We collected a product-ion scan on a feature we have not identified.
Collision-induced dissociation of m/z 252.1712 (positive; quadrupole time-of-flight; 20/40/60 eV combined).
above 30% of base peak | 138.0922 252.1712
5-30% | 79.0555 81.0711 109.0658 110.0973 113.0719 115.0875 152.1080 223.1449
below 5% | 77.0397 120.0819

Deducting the [M+H]+ adduct from the precursor gives 252.1712 - 1.0073 = 251.1639 Da.
Against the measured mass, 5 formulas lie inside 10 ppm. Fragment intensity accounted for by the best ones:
C13H21N3O2 +2.2 ppm, 85%
C10H22FN3O3 -2.4 ppm, 8%
C11H26NO3P -4.4 ppm, 7%
C12H26ClNO2 -5.1 ppm, 0%
C8H22ClN7 +5.6 ppm, 15%
m/z 138.0922 unexplained by C8H22ClN7; explained by C13H21N3O2 as C8H12NO+.
Fragment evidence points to C13H21N3O2; deviation +2.2 ppm, 5 rings plus double bonds.
Fragment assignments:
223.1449 C12H19N2O2+, loss of CH3N
138.0922 C8H12NO+, loss of C5H10N2O
113.0719 C5H9N2O+, loss of C8H13NO
109.0658 C7H9O+, loss of C6H13N3O
81.0711 C6H9+, loss of C7H13N3O2
Matched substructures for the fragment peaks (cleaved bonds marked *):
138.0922 *C(=O)C1CC12CCNCC2
113.0719 *N1CCNC(=O)C1C
Taken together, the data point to 4-{6-azaspiro[2.5]octane-1-carbonyl}-3-methylpiperazin-2-one (C13H21N3O2; CC1C(=O)NCCN1C(=O)C1CC12CCNCC2).
